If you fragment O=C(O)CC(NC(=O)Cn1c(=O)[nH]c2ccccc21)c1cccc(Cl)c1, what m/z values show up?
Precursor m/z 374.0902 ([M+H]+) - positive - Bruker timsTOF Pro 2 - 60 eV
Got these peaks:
|| M/Z || relative abundance (%) || label ||
|| 77.0386 || 17 || C6H5+ ||
|| 101.0389 || 7 || C8H5+ ||
|| 102.0468 || 14 || C8H6+ ||
|| 113.0158 || 13 || C6H6Cl+ ||
|| 119.0608 || 100 || C7H7N2+ ||
|| 137.0160 || 14 || C8H6Cl+ ||
|| 140.0265 || 7 || C7H7ClN+ ||
|| 147.0561 || 86 || C8H7N2O+ ||
CCS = 188.6
